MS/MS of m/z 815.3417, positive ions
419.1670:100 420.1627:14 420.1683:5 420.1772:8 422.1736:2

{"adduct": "[2M+Na]+", "formula": "C19H23F3N4O2", "instrument": "Bruker timsTOF Pro 2", "collision_energy": "40 eV", "ccs": "290.6"}
